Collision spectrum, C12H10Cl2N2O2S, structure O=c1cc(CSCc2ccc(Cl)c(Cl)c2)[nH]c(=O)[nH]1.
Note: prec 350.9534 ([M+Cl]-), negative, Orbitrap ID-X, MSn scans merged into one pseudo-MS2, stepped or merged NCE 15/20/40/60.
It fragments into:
41.003 = 3%, 41.998 = 44%, 65.999 = 2%, 82.030 = 8%, 125.035 = 100%, 314.977 = 30%
